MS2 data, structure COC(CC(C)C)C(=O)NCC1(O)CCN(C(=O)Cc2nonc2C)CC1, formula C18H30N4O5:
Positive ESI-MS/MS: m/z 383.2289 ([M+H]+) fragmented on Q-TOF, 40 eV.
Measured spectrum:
| m/z | rel. int. | ion |
|---|---|---|
| 69.071 | 9 | C5H9+ |
| 84.082 | 8 | C5H10N+ |
| 96.081 | 100 | C6H10N+ |
| 101.097 | 26 | C6H13O+ |
| 163.087 | 18 |  |
| 180.114 | 26 | C9H14N3O+ |
| 220.109 | 29 | C11H14N3O2+ |
| 237.135 | 20 | C11H17N4O2+ |
